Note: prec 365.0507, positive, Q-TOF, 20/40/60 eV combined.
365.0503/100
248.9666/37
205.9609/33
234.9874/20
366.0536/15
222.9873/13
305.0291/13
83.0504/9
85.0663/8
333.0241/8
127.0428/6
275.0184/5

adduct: [M+H]+
formula: C16H17BrN2O3
fragments: 248.9666 C10H6BrN2O+; 234.9874 C10H8BrN2+; 205.9609 C9H5BrN+
smiles: N(C(=O)C(OC)C1CCOC1)c1nccc2cc(Br)ccc12
